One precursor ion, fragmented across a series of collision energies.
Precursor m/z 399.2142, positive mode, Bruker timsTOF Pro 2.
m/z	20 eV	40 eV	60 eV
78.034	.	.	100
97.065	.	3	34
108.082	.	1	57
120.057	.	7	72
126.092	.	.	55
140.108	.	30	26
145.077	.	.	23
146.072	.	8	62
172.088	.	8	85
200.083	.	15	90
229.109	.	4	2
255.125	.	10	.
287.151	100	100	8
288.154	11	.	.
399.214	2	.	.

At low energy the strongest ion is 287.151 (C15H19N4O2+), but at high energy 78.034 (C5H4N+) outgrows it.
{"adduct": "[M+H]+", "formula": "C20H26N6O3", "smiles": "COC1(c2nc(-c3ccccn3)no2)CCN(C(C)c2nc(C(C)C)no2)CC1"}
